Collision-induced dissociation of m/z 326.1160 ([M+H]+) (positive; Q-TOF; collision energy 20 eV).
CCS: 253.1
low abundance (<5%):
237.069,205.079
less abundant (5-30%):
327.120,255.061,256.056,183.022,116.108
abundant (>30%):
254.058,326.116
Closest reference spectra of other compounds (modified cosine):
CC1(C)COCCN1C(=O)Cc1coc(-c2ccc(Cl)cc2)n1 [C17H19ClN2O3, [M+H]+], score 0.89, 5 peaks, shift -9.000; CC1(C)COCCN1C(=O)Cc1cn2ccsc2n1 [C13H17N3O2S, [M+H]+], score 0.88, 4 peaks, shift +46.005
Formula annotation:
C16H20ClNO4
For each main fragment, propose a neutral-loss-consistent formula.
254.058 C12H13ClNO3+; 183.022 C9H8ClO2+; 116.108 C6H14NO+
Which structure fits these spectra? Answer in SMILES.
CC1(C)COCCN1C(=O)Cc1cc(Cl)c2c(c1)OCCO2
Identified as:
2-(8-chloro-2,3-dihydro-1,4-benzodioxin-6-yl)-1-(3,3-dimethylmorpholin-4-yl)ethan-1-one
